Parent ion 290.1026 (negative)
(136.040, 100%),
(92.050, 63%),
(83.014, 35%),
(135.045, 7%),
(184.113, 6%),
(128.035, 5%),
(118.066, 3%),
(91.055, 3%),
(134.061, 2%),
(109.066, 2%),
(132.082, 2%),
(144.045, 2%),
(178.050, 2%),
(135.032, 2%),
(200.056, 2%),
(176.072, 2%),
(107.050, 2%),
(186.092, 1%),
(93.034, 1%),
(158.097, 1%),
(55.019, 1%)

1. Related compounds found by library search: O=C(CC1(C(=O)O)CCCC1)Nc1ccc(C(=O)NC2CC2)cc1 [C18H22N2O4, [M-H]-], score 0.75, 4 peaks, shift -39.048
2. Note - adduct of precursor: [M-H]-
3. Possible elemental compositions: C10H18ClN5O3 (+0.2 ppm), C10H17F4NO4 (+1.7 ppm), C8H14FN7O4 (+2.6 ppm), C15H17NO5 (-2.7 ppm), C6H19F2N7S2 (-4.3 ppm); 12 CHNOPSFCl formulas within 5 ppm
4. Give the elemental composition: C15H17NO5
5. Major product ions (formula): 184.113 C13H14N-, 136.040 C7H6NO2-, 135.045 C8H7O2-, 92.050 C6H6N-, 83.014 C4H3O2-
6. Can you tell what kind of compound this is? Benzene and substituted derivatives / Benzoic acids and derivatives
7. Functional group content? carboxylic acid; lactone; alcohol; aniline nitrogen; benzene ring
8. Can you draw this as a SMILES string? CC=CC(O)C1OC(=O)CC1Nc1ccc(C(=O)O)cc1
9. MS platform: Orbitrap ID-X
10. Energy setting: 30% (normalized)
